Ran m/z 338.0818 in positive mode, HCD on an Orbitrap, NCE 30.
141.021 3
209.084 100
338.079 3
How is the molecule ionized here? [M+H]+. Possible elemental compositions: C15H17ClN3O2P (-0.5 ppm), C16H17Cl2N3O (-1.0 ppm), C9H18F3N3O3S2 (+1.1 ppm), C10H18ClF2NO7 (+1.6 ppm); 46 CHNOPSFCl formulas within 5 ppm. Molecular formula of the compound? C16H17Cl2N3O. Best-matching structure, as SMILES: c1nccc(OCC2CCN(c3ccncc3Cl)CC2)c1Cl. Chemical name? 3-chloro-4-(4-{[(3-chloropyridin-4-yl)oxy]methyl}piperidin-1-yl)pyridine.
